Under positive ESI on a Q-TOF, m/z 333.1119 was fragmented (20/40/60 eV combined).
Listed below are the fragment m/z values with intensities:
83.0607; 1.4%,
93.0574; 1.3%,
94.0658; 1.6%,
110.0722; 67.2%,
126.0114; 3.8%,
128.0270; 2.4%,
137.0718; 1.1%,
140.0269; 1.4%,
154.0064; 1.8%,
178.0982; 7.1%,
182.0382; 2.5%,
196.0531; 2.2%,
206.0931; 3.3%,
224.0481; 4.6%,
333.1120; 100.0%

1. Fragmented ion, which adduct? [M+H]+
2. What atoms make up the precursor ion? C16H18ClN4O2+
3. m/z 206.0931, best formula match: C10H12N3O2+
4. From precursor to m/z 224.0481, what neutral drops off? C5H7N3
5. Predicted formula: C16H17ClN4O2
6. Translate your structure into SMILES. Cn1cc(N2CC(C(=O)Nc3ccccc3Cl)CCC2=O)cn1
